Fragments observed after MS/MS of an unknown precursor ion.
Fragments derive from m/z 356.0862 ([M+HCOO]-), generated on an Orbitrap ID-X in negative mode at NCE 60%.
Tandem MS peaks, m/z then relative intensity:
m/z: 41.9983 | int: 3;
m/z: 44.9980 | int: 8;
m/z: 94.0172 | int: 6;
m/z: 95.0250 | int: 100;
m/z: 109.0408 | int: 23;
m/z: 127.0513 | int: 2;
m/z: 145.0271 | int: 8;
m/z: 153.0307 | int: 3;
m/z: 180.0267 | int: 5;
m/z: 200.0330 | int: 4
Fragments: 145.0271 C7H4F3-; 109.0408 C5H5N2O-; 95.0250 C4H3N2O-
Formula: C14H12F3N3O2
Name: 2-METHOXY-N-{[4-(TRIFLUOROMETHYL)PHENYL]METHYL}PYRIMIDINE-5-CARBOXAMIDE
Smiles: N(Cc1ccc(C(F)(F)F)cc1)C(=O)c1cnc(OC)nc1
